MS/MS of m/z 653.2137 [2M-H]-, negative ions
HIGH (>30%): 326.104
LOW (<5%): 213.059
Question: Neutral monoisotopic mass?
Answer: 327.1107
Question: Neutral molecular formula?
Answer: C18H17NO5
Question: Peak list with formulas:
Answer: 326.104 C18H16NO5-
Question: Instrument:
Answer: Bruker timsTOF Pro 2
Question: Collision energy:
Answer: 20 eV
Question: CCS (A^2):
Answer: 246.5
